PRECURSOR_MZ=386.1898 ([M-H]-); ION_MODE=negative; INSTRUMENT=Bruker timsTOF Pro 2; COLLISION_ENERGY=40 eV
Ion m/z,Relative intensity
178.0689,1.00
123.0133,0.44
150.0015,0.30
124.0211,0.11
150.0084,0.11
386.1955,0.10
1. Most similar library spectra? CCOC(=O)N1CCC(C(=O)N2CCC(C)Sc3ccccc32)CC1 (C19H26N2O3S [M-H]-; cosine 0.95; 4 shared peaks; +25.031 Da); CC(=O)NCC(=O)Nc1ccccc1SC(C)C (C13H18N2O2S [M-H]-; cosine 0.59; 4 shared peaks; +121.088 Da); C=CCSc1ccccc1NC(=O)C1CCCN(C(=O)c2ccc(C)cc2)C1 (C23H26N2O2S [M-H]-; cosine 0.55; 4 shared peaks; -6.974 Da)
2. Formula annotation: C21H29N3O2S
3. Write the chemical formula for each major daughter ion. 178.0689 C10H12NS-; 150.0015 C7H4NOS-; 124.0211 C6H6NS-; 123.0133 C6H5NS-
4. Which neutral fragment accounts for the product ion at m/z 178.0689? C11H16N2O2
5. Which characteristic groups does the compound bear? amide; urea; thioether; benzene ring; piperidine; pyrrolidine
6. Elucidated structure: CC1CCN(C(=O)C2CCN(C(=O)N3CCCC3)CC2)c2ccccc2S1
